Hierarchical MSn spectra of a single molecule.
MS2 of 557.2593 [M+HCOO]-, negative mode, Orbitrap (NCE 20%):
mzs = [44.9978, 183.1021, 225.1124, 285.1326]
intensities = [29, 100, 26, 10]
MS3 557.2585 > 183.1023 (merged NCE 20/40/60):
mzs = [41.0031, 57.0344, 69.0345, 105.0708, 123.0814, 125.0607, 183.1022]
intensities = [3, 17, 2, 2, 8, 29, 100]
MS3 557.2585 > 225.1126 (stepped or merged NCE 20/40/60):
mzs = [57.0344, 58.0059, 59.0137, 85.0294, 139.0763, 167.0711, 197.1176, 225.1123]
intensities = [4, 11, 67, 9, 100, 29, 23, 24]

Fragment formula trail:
C27H41O12- -(C17H26O9)-> C10H15O3-
C27H41O12- -(C15H24O8)-> C12H17O4-
FORMULA: C26H40O10
CLASS: Lipids and lipid-like molecules > Saccharolipids
NP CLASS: Terpenoids; Sesquiterpenoids; Germacrane sesquiterpenoids
SMILES: C1(COC(=O)C2=CCC(C(C)(C)O)CC2)OC(OC(=O)C2=CCC(C(C)(C)O)CC2)C(O)C(O)C1O
NAME: Cuniloside B
